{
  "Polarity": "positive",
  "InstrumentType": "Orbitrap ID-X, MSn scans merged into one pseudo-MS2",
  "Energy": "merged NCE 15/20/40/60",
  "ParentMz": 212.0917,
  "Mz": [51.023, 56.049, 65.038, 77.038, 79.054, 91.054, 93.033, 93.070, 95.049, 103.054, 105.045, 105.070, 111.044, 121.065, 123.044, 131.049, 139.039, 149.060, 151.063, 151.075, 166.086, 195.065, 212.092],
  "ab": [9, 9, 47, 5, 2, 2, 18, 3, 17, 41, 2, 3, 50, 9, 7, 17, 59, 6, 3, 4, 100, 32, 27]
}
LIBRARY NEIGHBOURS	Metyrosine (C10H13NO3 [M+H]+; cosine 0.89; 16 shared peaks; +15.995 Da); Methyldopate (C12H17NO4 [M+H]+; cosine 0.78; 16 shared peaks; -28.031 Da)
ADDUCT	[M+H]+
CANDIDATE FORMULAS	C10H13NO4 (-0.2 ppm), C8H15F2NOS (+0.9 ppm), C5H14ClN5O2 (+3.9 ppm)
FORMULA	C10H13NO4
CLASS	Phenylpropanoic acids
NAME	methyldopa
SMILES	CC(N)(Cc1ccc(O)c(O)c1)C(=O)O
